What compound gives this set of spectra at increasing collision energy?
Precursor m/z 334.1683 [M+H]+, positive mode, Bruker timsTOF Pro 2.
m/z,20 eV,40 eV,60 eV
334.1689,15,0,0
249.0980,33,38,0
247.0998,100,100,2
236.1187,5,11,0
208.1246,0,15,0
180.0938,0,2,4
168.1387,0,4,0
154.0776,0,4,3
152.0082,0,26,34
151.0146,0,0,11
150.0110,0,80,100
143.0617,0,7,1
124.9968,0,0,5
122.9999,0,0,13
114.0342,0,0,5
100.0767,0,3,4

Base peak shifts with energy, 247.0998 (C14H16ClN2+) first, then 150.0110 (C8H5ClN+) at the top of the ramp.
{"formula": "C18H24ClN3O", "smiles": "N#Cc1cc(Cl)ccc1CN1CCC(CN2CCOCC2)CC1", "name": "5-chloro-2-({4-[(morpholin-4-yl)methyl]piperidin-1-yl}methyl)benzonitrile"}
